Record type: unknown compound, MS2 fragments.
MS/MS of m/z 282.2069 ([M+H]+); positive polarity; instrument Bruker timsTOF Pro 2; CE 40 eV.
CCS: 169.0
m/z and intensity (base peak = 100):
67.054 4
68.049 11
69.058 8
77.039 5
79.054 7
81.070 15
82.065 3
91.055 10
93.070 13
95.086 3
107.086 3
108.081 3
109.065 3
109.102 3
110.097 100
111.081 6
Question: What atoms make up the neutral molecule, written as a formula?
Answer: C16H27NO3
Question: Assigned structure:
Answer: O=C(CCCC1CCOCC1)N1CCC(O)(C2CC2)C1
Question: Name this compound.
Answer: 1-(3-cyclopropyl-3-hydroxypyrrolidin-1-yl)-4-(oxan-4-yl)butan-1-one
